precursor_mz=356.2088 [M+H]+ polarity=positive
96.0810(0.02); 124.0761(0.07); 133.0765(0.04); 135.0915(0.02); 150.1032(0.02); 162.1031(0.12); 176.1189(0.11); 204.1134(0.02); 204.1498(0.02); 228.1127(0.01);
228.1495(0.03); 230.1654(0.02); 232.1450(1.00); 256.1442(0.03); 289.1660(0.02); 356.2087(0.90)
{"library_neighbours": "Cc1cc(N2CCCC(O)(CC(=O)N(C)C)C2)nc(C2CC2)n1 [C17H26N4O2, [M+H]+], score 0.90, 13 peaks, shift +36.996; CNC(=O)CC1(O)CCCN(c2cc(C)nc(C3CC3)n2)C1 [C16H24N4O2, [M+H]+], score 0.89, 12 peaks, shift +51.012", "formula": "C19H25N5O2", "groups": "alcohol, piperidine, pyrimidine", "smiles": "Cc1cc(N2CCCC(O)(Cc3nc(C4CC4)no3)C2)nc(C2CC2)n1", "instrument": "Bruker timsTOF Pro 2", "collision_energy": "20/40/60 eV combined", "ccs": "188.2"}
